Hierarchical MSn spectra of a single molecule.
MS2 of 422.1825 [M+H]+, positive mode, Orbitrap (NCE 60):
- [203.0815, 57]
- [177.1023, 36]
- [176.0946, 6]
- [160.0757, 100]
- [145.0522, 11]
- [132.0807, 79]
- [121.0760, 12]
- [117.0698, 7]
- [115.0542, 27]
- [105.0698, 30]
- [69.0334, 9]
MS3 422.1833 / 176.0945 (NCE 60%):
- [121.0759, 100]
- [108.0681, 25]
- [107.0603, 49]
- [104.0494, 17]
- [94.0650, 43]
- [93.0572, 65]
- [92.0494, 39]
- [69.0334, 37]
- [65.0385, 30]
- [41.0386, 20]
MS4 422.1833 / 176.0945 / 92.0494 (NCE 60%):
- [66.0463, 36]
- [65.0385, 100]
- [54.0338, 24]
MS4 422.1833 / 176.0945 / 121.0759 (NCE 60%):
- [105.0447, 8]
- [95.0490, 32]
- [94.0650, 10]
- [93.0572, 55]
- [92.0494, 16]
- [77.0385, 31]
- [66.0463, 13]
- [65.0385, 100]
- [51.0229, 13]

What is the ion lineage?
C22H24N5O4+, minus C12H12N3O3 gives C10H12N2O+, minus C4H6NO gives C6H6N+
C22H24N5O4+, minus C12H12N3O3 gives C10H12N2O+, minus C3H3O gives C7H9N2+
1. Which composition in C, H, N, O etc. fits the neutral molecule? C22H23N5O4
2. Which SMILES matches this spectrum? CC1(c2ccc(CNC(=O)Nc3ccc(N4CCCC4=O)cc3)cc2)NC(=O)NC1=O
